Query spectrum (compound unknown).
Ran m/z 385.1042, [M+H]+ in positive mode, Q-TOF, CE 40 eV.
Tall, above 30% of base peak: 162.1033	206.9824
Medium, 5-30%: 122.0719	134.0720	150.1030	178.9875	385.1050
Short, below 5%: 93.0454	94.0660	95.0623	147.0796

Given [M+H]+, one obtains M = 385.1042 - 1.0073 = 384.0969 Da.
The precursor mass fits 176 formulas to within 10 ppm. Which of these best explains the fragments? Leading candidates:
C12H13F5N6O3 0.0 ppm, 100%
C16H17FN2O8 +0.1 ppm, 100%
C17H16ClF3N4O +1.2 ppm, 100%
Tie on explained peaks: C17H16ClF3N4O vs C12H13F5N6O3. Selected C17H16ClF3N4O at +1.2 ppm, RDBE 10.
How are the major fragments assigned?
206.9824 C8H3ClF3O+, loss of C9H14N4
178.9875 C7H3ClF3+, loss of C10H14N4O
150.1030 C8H12N3+, loss of C9H5ClF3NO
Substructure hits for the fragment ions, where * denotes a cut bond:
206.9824 *C(=O)c1ccc(Cl)c(C(F)(F)F)c1
178.9875 *c1ccc(Cl)c(C(F)(F)F)c1
150.1030 *c1nnc(C2CC2)n1C1CC1
Everything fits O=C(NCc1nnc(C2CC2)n1C1CC1)c1ccc(Cl)c(C(F)(F)F)c1, a C17H16ClF3N4O molecule.
